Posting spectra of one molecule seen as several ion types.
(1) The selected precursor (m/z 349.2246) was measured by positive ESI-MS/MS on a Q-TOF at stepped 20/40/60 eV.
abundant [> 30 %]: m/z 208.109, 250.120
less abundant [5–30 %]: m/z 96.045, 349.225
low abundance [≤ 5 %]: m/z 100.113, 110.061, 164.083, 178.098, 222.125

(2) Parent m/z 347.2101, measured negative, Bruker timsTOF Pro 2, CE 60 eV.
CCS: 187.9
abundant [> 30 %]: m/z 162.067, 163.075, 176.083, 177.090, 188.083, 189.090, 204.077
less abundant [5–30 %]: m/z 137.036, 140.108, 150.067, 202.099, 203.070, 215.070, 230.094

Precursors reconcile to 348.2173 from 349.2246 as [M+H]+; 348.2174 from 347.2101 as [M-H]-.
Give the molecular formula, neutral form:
C18H28N4O3
Key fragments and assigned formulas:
from the [M-H]- precursor, 230.094 C12H12N3O2-, 204.077 C10H10N3O2-, 188.083 C10H10N3O-, 176.083 C9H10N3O-, 162.067 C8H8N3O-
Translate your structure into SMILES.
Cc1nc(N2CCOCC2)[nH]c(=O)c1CCC(=O)N1CCCC1(C)C
